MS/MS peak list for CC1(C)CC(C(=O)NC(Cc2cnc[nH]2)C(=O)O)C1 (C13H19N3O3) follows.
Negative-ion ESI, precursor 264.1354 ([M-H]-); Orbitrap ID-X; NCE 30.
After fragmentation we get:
110.0726(100.0%)
126.0928(19.4%)
127.0768(26.0%)
154.0627(33.9%)
166.0878(17.1%)
202.1357(27.6%)
220.1463(50.3%)
264.1365(67.3%)
